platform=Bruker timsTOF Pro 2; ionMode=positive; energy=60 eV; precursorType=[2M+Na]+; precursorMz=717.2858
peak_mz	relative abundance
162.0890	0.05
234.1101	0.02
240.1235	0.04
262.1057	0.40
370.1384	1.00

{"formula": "C17H21N3O5", "precursor_ion": "C34H42N6NaO10+", "fragments": "370.1384 C17H21N3NaO5+; 162.0890 C8H13NNaO+", "smiles": "O=C(O)CCC1CCCN(C(=O)CCc2nc(-c3ccoc3)no2)C1"}
